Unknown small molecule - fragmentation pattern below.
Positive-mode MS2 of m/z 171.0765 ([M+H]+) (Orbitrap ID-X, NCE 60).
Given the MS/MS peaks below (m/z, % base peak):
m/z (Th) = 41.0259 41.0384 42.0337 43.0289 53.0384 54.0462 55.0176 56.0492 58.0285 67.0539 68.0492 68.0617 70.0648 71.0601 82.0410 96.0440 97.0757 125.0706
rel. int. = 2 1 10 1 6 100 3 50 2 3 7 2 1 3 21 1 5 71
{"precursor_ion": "C7H11N2O3+", "fragments": "125.0706 C6H9N2O+, 56.0492 C3H6N+, 54.0462 C4H6+", "neutral_losses": "CH2O2 (formic acid (or H2O + CO)) to 125.0706", "formula": "C7H10N2O3", "smiles": "CC1=NN(C)C(=O)C1CC(=O)O"}
